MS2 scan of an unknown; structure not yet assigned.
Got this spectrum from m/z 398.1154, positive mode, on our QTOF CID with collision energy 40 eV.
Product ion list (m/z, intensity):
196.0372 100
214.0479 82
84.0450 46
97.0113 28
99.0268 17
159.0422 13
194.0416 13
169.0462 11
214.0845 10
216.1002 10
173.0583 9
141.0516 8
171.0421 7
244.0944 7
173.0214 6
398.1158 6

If [M+H]+ is correct, the neutral compound is 398.1154 - 1.0073 = 397.1081 Da.
169 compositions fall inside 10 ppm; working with C18H18F3N3O2S (+2.4 ppm; RDBE 10).
Diagnostic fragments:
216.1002 C11H13F3N+, loss of C7H6N2O2S
214.0845 C11H11F3N+, loss of C7H8N2O2S
214.0479 C10H7F3NO+, loss of C8H12N2OS
196.0372 C10H5F3N+, loss of C8H14N2O2S
194.0416 C10H6F2NO+, loss of C8H13FN2OS
173.0583 C9H8F3+, loss of C9H11N3O2S
169.0462 C9H7F2O+, loss of C9H12FN3OS
159.0422 C8H6F3+, loss of C10H13N3O2S
84.0450 C4H6NO+, loss of C14H13F3N2OS
Fragment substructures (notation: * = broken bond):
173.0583 *CC(*)c1cccc(C(F)(F)F)c1
159.0422 *C(*)c1cccc(C(F)(F)F)c1
Note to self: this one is CC1COC(c2cccc(C(F)(F)F)c2)CN1C(=O)c1snnc1C1CC1, C18H18F3N3O2S.
